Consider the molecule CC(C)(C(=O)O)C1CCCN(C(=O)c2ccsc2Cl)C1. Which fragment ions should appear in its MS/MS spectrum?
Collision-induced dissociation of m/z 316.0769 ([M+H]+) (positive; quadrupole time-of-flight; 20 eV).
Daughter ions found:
270.072 : 100% [C13H17ClNOS+] | 144.952 : 41% [C5H2ClOS+] | 316.078 : 30% [C14H19ClNO3S+] | 298.067 : 17% [C14H17ClNO2S+]
CCS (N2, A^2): 165.3
